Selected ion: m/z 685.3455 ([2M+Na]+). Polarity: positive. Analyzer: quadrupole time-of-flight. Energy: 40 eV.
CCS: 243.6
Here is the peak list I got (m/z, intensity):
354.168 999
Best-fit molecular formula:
C19H25NO4
Interpreted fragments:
354.168 C19H25NNaO4+
